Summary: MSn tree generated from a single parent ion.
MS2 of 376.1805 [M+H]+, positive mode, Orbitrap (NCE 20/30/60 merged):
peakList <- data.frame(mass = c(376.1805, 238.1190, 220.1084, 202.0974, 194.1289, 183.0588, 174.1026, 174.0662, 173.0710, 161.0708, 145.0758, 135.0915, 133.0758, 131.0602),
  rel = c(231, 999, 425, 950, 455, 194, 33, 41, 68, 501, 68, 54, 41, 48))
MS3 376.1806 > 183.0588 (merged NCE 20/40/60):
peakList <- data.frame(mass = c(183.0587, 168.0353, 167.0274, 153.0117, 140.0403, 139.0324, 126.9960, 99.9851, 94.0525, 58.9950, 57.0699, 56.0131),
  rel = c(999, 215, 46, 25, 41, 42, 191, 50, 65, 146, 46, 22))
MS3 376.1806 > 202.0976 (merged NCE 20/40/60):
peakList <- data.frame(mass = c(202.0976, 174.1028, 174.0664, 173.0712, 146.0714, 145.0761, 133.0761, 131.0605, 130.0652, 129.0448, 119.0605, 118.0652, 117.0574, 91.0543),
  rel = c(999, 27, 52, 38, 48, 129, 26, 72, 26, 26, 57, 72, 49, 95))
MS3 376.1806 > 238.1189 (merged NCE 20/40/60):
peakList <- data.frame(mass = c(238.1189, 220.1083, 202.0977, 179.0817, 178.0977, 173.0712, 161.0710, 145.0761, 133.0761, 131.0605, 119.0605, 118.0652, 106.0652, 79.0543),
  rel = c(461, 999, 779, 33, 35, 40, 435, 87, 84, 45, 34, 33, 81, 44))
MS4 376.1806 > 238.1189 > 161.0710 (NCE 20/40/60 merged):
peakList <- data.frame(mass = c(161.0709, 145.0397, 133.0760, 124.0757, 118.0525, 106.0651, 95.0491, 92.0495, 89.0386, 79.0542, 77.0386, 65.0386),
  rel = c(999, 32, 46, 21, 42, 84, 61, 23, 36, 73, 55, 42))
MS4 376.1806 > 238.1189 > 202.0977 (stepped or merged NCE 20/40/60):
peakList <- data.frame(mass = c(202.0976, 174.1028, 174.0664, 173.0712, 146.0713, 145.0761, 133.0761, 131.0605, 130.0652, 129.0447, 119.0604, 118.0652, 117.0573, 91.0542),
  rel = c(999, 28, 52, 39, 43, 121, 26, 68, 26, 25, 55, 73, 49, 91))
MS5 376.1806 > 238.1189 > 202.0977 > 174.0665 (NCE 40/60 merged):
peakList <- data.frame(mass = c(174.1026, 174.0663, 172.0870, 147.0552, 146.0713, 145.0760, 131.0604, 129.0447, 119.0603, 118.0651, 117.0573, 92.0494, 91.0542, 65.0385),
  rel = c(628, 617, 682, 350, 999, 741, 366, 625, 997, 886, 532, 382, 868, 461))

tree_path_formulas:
C18H26N5O2S+ -(C10H15N3O)-> C8H11N2OS+
C18H26N5O2S+ -(C7H14N2OS)-> C11H12N3O+
Q: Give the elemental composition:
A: C18H25N5O2S
Q: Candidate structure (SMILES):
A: c12c(C(=O)Nc3ncc(C(C)(C)C)s3)cnn1CCC(CNC(C)=O)C2
